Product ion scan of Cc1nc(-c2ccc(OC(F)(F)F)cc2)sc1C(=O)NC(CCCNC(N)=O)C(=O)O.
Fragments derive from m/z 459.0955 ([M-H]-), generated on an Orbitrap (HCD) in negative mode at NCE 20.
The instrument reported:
S, >30% | 258.0183	416.0872	459.0929
M, 5-30% | 41.9979 [CNO-]	372.0965
